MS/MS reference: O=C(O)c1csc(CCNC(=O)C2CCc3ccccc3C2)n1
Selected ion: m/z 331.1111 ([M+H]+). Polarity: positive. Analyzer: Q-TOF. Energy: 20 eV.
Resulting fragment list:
strong (>30%): 156.0123 [C6H6NO2S+] 173.0387 331.1118 [C17H19N2O3S+] 131.0862 [C10H11+]
medium (5-30%): 138.0015 [C6H4NOS+] 313.1015 [C17H17N2O2S+] 176.1076 [C11H14NO+]
weak (<5%): 155.0285 [C6H7N2OS+] 144.0120 [C5H6NO2S+]
